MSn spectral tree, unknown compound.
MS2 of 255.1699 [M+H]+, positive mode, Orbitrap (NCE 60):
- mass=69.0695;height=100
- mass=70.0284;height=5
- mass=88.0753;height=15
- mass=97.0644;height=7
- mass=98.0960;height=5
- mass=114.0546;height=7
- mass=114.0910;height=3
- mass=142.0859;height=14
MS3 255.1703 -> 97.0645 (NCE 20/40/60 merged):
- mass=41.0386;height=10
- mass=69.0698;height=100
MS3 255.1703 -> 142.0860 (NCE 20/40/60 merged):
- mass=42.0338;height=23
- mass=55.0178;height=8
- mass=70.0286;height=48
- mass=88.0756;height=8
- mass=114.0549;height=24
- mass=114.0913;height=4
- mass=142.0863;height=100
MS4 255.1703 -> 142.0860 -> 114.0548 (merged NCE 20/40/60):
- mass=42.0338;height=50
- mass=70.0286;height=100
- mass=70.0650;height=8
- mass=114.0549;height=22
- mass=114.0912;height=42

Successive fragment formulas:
C13H23N2O3+ -(C7H14N2O2)-> C6H9O+
C13H23N2O3+ -(C6H11NO)-> C7H12NO2+ -(C2H4)-> C5H8NO2+
Q: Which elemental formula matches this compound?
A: C13H22N2O3
Q: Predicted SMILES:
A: O=C(NCCC(=O)N1CCOCC1)C1CCCC1
